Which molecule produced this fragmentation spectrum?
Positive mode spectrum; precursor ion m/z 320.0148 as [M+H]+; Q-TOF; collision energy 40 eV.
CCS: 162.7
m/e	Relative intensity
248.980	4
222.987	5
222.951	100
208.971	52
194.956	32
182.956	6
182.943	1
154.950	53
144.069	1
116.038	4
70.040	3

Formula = C12H10BrN5O
Smiles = Brc1ccccc1-c1noc(CCn2cncn2)n1
